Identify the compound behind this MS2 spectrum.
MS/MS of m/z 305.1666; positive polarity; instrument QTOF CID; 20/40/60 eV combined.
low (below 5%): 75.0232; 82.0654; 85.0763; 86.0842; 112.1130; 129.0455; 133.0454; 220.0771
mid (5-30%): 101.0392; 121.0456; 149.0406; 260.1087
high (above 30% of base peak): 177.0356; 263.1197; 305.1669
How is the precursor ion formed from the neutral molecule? [M+H]+
Anyone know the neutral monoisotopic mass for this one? 304.1587
Top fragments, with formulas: 263.1197 C14H16FN2O2+; 260.1087 C15H15FNO2+; 177.0356 C10H6FO2+
m/z 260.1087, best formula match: C15H15FNO2+
Determine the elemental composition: C17H21FN2O2
Substructure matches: amide; tertiary amine; benzene ring; pyrrolidine; furan; aryl fluoride
What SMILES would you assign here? Cc1c(C(=O)N2CC(C)C(N(C)C)C2)oc2c(F)cccc12
